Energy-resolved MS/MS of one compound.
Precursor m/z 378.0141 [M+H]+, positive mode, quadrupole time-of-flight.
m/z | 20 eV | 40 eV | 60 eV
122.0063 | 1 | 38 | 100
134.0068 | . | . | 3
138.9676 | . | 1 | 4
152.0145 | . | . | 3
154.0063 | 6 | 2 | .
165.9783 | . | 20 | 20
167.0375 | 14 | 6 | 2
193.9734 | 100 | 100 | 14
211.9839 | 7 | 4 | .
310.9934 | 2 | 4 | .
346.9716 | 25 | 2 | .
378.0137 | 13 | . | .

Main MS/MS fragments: 346.9716 C15H8ClN2O2S2+; 193.9734 C8H4NOS2+; 167.0375 C8H8ClN2+; 165.9783 C7H4NS2+
Give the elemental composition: C16H12ClN3O2S2
SMILES: CNC(=O)c1ccc(Cl)c(NC(=O)c2csc(-c3cccs3)n2)c1
